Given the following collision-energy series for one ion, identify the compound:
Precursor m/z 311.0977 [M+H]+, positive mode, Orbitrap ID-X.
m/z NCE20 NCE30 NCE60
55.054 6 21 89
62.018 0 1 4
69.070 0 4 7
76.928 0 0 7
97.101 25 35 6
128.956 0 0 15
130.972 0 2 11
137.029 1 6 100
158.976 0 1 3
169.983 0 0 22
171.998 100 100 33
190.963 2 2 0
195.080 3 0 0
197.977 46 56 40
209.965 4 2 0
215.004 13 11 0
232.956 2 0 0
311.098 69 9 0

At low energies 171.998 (C7H7ClNS+) dominates the spectrum; 137.029 (C7H7NS+) does so at high energies.
{"formula": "C15H19ClN2OS", "name": "2-chloro-N-cycloheptyl-4-methyl-4H-thieno[3,2-b]pyrrole-5-carboxamide", "smiles": "Cn1c(C(=O)NC2CCCCCC2)cc2sc(Cl)cc21"}
